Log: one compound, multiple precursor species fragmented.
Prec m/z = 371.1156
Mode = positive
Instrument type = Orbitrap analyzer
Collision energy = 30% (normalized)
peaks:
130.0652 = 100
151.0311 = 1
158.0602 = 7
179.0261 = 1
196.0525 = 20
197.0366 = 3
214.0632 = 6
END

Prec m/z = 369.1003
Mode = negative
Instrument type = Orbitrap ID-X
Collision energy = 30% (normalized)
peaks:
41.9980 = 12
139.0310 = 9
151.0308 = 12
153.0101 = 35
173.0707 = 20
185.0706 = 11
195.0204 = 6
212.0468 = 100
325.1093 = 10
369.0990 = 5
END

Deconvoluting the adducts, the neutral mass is 370.1083 from 371.1156 as [M+H]+, 370.1076 from 369.1003 as [M-H]-.
FORMULA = C20H19ClN2O3
FRAGMENTS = from the [M-H]- precursor, 325.1093 C19H18ClN2O-, 212.0468 C10H11ClNO2-, 173.0707 C10H9N2O-, 41.9980 CNO-
CLASS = Carboxylic acids and derivatives / Amino acids, peptides, and analogues
SMILES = O=C(O)CC(CNC(=O)Cc1c[nH]c2ccccc12)c1ccc(Cl)cc1
